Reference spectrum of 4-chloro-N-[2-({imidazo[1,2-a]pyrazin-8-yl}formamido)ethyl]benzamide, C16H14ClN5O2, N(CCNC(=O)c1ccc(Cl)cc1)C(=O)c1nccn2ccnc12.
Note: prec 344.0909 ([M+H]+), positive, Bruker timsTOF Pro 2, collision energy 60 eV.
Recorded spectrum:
strong (>30%): 111.0000 [C6H4Cl+] 118.0405 [C6H4N3+] 138.9951 [C7H4ClO+]
medium (5-30%): 75.0231 [C6H3+] 145.0516 [C7H5N4+] 146.0355 [C7H4N3O+] 182.0373 [C9H9ClNO+]
weak (<5%): 74.0154 [C6H2+] 91.0293 120.0561 [C6H6N3+]
